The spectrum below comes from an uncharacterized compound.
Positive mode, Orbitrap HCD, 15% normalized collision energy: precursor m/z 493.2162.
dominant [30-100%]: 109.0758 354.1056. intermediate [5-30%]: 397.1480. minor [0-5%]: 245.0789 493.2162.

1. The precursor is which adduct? [M+H]+
2. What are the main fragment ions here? 397.1480 C18H20F3N4O3+, 354.1056 C16H15F3N3O3+, 109.0758 C6H9N2+
3. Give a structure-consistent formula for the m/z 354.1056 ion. C16H15F3N3O3+
4. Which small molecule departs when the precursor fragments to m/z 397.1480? C5H8N2
5. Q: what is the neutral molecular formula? C23H27F3N6O3
6. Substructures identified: amide, methoxy, aniline nitrogen, benzene ring, pyrazole, trifluoromethyl
7. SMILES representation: c1nn(C)c(C)c1CN(C)C(=O)c1cnn2c1NC(c1ccc(OC)c(OC)c1)CC2C(F)(F)F
